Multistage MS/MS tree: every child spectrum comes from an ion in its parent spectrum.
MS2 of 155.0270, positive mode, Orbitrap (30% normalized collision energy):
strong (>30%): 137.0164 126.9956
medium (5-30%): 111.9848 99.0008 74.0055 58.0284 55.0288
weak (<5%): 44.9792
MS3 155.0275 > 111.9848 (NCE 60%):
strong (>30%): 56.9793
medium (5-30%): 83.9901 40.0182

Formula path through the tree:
C6H7N2OS+ -(C2H5N)-> C4H2NOS+
ADDUCT	[M+H-H2O]+
FORMULA	C6H8N2O2S
SMILES	CCNc1scnc1C(=O)O
